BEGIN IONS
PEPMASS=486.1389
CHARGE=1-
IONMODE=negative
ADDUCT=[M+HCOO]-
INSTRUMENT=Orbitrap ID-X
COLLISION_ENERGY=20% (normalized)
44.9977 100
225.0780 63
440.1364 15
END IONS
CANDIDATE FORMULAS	C13H25Cl2N9O4 (+0.1 ppm), C22H18F3N5O2 (-1.3 ppm), C17H21F2N7O3S (+2.8 ppm), C18H28N5O2PS2 (-3.4 ppm), C12H28Cl2F2N7O2P (+4.5 ppm); 113 CHNOPSFCl formulas within 5 ppm
FORMULA	C22H18F3N5O2
FRAGMENTS	225.0780 C12H9N4O-
SMILES	C(Cn1ncc2c(=O)n(Cc3ccccc3)cnc21)NC(=O)c1ccccc1C(F)(F)F
